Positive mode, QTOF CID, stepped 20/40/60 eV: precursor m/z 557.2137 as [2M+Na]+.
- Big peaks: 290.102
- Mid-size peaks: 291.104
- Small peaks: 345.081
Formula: C14H13N5O
